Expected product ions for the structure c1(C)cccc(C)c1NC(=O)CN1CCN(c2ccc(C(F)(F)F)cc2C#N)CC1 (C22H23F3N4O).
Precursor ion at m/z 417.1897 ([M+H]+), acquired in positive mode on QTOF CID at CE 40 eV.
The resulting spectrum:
<mz_array>70.065 197.032 225.064 227.077 240.077 253.082 268.106</mz_array>
<intensity_array>21 50 999 28 28 149 960</intensity_array>
CCS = 205.5
